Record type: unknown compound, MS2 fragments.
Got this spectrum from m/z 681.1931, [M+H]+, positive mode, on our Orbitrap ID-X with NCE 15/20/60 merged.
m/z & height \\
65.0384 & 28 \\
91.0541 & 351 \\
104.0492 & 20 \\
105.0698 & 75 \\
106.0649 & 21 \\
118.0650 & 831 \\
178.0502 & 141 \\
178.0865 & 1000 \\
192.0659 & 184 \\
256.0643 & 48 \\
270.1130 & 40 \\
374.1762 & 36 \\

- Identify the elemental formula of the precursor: C34H37N2O9S2+
- Annotate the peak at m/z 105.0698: C8H9+
- Going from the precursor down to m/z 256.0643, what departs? C23H23NO5S
- Molecular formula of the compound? C34H36N2O9S2
- RDBE: 18
- Moieties: ester; methoxy; aniline nitrogen; sulfonamide; benzene ring
- Structure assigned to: PTP1B-IN-2
- Resolved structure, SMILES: C(=O)(CN(c1ccc(CN(c2ccc(OCc3ccc(C)cc3)c(C(=O)OC)c2)S(=O)(=O)Cc2ccccc2)cc1)S(C)(=O)=O)OC
